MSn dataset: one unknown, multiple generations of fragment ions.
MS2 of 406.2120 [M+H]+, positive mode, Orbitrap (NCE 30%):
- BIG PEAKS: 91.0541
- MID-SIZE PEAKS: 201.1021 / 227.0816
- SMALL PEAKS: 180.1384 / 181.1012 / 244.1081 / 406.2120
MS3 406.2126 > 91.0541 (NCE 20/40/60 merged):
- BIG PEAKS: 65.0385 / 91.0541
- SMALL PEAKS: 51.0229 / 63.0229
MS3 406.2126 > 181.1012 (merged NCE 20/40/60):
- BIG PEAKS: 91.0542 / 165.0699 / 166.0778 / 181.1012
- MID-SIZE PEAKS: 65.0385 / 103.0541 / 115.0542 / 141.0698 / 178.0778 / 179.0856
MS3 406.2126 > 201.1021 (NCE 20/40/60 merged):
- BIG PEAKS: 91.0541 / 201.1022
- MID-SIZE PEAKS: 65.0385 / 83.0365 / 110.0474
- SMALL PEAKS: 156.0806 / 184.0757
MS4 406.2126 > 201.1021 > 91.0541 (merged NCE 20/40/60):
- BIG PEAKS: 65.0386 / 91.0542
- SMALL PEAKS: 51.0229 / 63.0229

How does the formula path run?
C24H28N3O3+ -(C17H21N3O3)-> C7H7+
C24H28N3O3+ -(C12H15NO2)-> C12H13N2O+ -(C5H6N2O)-> C7H7+
Neutral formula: C24H27N3O3. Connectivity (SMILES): CC(C)(COCc1ccccc1)NC(=O)Nc1ccc(=O)n(Cc2ccccc2)c1.
